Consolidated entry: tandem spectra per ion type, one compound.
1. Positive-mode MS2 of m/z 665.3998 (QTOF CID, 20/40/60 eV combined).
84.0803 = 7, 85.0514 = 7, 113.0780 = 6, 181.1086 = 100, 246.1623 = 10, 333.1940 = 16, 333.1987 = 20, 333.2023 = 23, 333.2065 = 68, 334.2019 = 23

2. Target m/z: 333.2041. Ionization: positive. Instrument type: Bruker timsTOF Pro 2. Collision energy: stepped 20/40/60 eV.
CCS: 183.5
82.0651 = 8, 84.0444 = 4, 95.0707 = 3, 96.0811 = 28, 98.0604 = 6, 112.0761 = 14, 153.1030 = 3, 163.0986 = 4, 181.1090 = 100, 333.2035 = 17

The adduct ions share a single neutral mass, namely 332.1963 from 665.3998 as [2M+H]+, 332.1968 from 333.2041 as [M+H]+.
What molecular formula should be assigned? C16H24N6O2. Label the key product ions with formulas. from the [2M+H]+ precursor, 333.2023 C16H25N6O2+, 246.1623 C14H20N3O+, 181.1086 C8H13N4O+, 84.0803 C5H10N+. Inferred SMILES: OC1(Cn2ccnn2)CCN(Cc2noc(C3CCCCC3)n2)C1. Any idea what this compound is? 1-[(5-cyclohexyl-1,2,4-oxadiazol-3-yl)methyl]-3-[(1H-1,2,3-triazol-1-yl)methyl]pyrrolidin-3-ol.
